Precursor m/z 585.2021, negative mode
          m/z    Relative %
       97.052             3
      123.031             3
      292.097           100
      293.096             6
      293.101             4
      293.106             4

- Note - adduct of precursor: [2M-H]-
- Give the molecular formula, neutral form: C13H16ClN5O
- Main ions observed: 292.097 C13H15ClN5O-, 97.052 C3H5N4-
- In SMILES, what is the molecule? CN(C)C(C(=O)NCc1nnc[nH]1)c1ccc(Cl)cc1
- Proper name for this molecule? 2-(4-chlorophenyl)-2-(dimethylamino)-N-[(4H-1,2,4-triazol-3-yl)methyl]acetamide
- Instrument: Bruker timsTOF Pro 2
- Collision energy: 20 eV
- Collision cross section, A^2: 235.0
